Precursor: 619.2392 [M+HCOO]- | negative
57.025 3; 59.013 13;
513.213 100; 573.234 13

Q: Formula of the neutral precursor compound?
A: C30H38O11
Q: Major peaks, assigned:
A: 573.234 C30H37O11-, 513.213 C28H33O9-, 59.013 C2H3O2-
Q: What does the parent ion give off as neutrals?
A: CH2O2 (formic acid from the adduct) to 573.234
Q: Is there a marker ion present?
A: 59.013 = acetate or sugar cross-ring ion
Q: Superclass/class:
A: Lipids and lipid-like molecules > Prenol lipids
Q: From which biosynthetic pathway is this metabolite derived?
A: Terpenoids; Triterpenoids
Q: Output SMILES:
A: CC(=O)OC1CC(O)C23COC(O)C1(C)C2CC(O)C1(C)C2C(=O)CC(c4ccoc4)C2(C)C(OC(C)=O)C(=O)C13
Q: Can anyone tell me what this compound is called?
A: Isochuanliansu
Q: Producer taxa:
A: Melia azedarach
Q: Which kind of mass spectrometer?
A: Orbitrap ID-X
Q: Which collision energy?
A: NCE 15%
